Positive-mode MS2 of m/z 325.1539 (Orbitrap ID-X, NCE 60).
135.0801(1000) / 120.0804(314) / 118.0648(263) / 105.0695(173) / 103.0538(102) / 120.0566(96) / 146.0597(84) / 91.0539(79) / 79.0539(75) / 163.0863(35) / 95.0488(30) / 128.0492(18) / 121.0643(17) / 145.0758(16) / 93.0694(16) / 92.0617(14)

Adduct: [M+H]+
Formula: C19H20N2O3
Smiles: COc1cc(CC(=O)Nc2cccc3c2CCNC3=O)ccc1C
